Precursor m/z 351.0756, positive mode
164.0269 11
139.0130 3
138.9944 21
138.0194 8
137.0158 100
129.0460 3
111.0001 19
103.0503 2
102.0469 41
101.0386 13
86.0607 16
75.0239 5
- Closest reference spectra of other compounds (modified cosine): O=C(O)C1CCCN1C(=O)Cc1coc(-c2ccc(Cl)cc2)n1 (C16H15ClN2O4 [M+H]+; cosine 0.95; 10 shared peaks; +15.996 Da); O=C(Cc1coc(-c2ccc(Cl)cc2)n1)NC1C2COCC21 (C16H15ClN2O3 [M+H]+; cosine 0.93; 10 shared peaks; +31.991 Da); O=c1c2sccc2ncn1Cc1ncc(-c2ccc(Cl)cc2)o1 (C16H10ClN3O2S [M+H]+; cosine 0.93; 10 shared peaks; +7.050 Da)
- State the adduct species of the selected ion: [M+H]+
- Neutral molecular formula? C16H15ClN2O5
- formula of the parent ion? C16H16ClN2O5+
- Sum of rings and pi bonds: 10
- State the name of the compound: 4-{2-[2-(4-chlorophenyl)-1,3-oxazol-4-yl]acetyl}morpholine-2-carboxylic acid
- Annotated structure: N1(C(=O)Cc2coc(-c3ccc(Cl)cc3)n2)CCOC(C(=O)O)C1
- MS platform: Bruker timsTOF Pro 2
- CE: 60 eV
- Collision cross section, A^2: 179.8
